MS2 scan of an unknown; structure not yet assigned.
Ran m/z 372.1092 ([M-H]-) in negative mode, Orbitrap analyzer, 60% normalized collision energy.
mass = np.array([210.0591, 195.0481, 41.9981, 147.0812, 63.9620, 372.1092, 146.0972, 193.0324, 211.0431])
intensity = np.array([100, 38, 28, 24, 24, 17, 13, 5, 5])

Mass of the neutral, [M-H]- basis: 372.1092 + 1.0073 = 373.1165 Da
Got 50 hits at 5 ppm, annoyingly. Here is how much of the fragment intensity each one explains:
C12H19N7O5S -1.0 ppm, 100%
C17H21F2NO4S +1.4 ppm, 100%
C20H23NO2S2 -1.5 ppm, 98%
Both C17H21F2NO4S and C12H19N7O5S annotate the same product ions, yet the formula is C17H21F2NO4S (+1.4 ppm, RDBE 7).
Annotated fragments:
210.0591 C10H12NO2S-, loss of C7H8F2O2
195.0481 C10H11O2S-, loss of C7H9F2NO2
193.0324 C10H9O2S-, loss of C7H11F2NO2
63.9620 O2S-, loss of C17H20F2NO2
41.9981 CNO-, loss of C16H20F2O3S; cyanate
Fragmentation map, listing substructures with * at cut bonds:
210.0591 *NS(=O)(=O)c1ccc2c(c1)CCCC2
195.0481 *S(=O)(=O)c1ccc2c(c1)CCCC2
193.0324 *S(=O)(=O)c1ccc2c(c1)CCCC2
These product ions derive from S(=O)(=O)(NC(=O)C(F)(F)C1CCOCC1)c1ccc2c(c1)CCCC2, molecular formula C17H21F2NO4S.
